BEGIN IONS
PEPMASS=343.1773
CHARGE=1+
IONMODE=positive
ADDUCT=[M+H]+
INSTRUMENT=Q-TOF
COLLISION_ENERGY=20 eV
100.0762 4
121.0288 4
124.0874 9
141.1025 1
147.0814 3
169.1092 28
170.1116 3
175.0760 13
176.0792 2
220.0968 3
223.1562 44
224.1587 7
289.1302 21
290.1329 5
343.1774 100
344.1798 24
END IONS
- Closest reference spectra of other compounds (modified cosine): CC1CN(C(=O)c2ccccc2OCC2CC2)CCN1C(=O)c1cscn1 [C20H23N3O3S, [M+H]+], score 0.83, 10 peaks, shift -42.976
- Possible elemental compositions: C15H23FN4O4 (-0.9 ppm), C10H24ClFN8O2 (+1.6 ppm), C18H22N4O3 (+2.4 ppm); 46 CHNOPSFCl formulas within 10 ppm
- Elemental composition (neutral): C18H22N4O3
- Structural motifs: amide, alcohol, benzene ring, pyrrolidine
- Propose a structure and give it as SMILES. O=C(c1ccccc1OCC1CC1)N1CCC(O)(Cn2ccnn2)C1
- Annotated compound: 1-[2-(cyclopropylmethoxy)benzoyl]-3-[(1H-1,2,3-triazol-1-yl)methyl]pyrrolidin-3-ol
